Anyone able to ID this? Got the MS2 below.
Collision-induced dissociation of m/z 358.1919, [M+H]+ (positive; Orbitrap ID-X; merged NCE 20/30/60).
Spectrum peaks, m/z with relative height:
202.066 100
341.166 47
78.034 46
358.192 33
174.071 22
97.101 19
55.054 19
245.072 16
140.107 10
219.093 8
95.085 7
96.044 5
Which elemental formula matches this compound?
C20H24FN3O2
Enter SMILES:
CC1(N)CCCCC1C(=O)NCc1ccc(Oc2cccnc2)c(F)c1
